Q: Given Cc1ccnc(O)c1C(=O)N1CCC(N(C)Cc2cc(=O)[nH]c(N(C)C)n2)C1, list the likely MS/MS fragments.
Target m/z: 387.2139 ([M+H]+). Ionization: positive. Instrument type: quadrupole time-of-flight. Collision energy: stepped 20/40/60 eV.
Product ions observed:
strong (>30%): 136.040 [C7H6NO2+] 387.215 [C19H27N6O3+]
medium (5-30%): 80.050 [C5H6N+] 167.093 [C7H11N4O+] 182.116 183.125 [C8H15N4O+] 207.124 [C10H15N4O+] 252.182 [C12H22N5O+]
weak (<5%): 154.098 [C7H12N3O+] 181.109 [C8H13N4O+] 192.102 193.108 [C9H13N4O+]
CCS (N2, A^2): 187.2
